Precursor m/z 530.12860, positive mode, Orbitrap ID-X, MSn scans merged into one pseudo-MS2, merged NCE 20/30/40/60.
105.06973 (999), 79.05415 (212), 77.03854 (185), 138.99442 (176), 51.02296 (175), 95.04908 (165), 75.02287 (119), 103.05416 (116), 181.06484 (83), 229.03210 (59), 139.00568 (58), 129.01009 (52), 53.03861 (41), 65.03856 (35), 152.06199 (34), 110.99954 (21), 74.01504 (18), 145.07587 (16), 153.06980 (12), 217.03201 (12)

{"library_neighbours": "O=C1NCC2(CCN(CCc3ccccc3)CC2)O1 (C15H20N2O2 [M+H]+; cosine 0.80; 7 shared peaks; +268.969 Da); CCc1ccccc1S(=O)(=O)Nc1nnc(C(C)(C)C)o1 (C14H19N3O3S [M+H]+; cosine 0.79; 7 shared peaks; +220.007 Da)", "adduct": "[M+H]+", "formula": "C29H24ClN3O3S", "smiles": "Cc1ccc(CN(Cc2ccc(-c3ccccc3S(=O)(=O)NC#N)cc2)C(=O)c2ccccc2Cl)cc1"}
